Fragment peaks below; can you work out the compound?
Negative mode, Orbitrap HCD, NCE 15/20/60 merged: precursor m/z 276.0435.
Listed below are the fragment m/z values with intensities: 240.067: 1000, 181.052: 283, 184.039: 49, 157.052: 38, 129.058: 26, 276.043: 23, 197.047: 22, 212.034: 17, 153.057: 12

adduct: [M+Cl]-
formula: C14H11NO3
name: Clausine E
smiles: COC(=O)c1cc(O)c2[nH]c3ccccc3c2c1
main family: Rutaceae
